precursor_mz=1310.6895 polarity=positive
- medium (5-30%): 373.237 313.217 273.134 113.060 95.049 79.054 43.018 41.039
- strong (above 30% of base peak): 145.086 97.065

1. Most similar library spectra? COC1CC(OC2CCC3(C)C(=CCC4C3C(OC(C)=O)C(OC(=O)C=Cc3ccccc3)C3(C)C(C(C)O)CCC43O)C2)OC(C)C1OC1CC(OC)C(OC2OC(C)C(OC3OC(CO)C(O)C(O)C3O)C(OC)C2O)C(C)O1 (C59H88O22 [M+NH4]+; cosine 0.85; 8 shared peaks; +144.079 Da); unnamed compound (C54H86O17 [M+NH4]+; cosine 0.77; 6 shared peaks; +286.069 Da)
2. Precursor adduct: [M+NH4]+
3. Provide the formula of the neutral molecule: C66H100O25
4. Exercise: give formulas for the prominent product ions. 79.054 C6H7+, 43.018 C2H3O+, 41.039 C3H5+
5. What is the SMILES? COC1CC(OC2CCC3(C)C(CCC4C3C(OC(C)=O)C(OC(=O)C=Cc3ccccc3)C3(C)C(C(C)=O)CCC43O)C2)OC(C)C1OC1CC(OC)C(OC2CC(OC)C(OC3OC(C)C(OC4OC(CO)C(O)C(O)C4O)C(OC)C3O)C(C)O2)C(C)O1
6. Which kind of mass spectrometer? Orbitrap ID-X, MSn scans merged into one pseudo-MS2
7. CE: merged NCE 15/20/40/60
